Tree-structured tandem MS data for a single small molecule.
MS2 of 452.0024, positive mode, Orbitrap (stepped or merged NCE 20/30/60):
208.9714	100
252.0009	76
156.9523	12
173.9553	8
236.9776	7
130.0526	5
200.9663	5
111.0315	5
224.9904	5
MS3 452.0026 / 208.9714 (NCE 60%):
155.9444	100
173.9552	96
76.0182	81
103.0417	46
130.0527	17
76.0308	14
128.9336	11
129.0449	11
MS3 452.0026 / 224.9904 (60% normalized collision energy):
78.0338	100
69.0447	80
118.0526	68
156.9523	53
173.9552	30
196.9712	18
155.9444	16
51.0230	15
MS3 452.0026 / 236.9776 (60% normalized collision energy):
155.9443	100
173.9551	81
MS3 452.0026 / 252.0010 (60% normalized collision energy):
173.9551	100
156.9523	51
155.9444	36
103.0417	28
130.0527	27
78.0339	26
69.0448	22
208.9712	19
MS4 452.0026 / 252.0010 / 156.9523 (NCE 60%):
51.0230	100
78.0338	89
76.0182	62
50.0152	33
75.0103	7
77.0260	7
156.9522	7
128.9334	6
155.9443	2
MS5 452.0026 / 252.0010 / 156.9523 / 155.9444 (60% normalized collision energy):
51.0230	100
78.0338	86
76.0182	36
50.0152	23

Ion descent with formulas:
C16H15BrN5O4S+, minus C8H9NO4S gives C8H6BrN4+
1. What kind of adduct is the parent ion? [M+H]+
2. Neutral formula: C16H14BrN5O4S
3. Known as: PIK-75
4. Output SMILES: Cc1ccc([N+](=O)[O-])cc1S(=O)(=O)N(C)N=Cc1cnc2ccc(Br)cn12
